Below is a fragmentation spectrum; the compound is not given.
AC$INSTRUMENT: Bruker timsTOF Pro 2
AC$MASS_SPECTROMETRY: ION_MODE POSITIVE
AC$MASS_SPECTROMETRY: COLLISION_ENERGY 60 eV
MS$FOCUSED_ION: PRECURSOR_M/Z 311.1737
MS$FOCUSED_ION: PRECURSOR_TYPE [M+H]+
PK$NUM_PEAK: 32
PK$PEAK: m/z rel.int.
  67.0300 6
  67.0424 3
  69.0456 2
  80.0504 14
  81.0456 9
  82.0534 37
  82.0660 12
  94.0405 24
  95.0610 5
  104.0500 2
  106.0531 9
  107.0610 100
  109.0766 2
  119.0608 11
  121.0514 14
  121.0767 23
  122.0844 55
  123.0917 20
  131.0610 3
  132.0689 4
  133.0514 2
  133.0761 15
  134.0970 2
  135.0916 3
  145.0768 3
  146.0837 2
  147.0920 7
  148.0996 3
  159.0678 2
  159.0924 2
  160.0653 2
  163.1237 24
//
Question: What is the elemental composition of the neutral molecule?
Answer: C15H18N8
Question: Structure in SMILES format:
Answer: CC1(C)CN(c2nccn3nnnc23)C1c1nccn1C1CC1
